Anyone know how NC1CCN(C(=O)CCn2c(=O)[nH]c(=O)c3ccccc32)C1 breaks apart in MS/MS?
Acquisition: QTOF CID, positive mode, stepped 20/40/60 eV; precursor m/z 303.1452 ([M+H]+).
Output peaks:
n	m/z	I
1	70.0655	6
2	77.0392	5
3	87.0922	19
4	104.0499	3
5	105.0342	4
6	132.0449	73
7	141.1027	36
8	146.0243	8
9	163.0511	19
10	175.0509	29
11	217.0614	93
12	303.1465	100
Ion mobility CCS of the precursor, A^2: 171.3
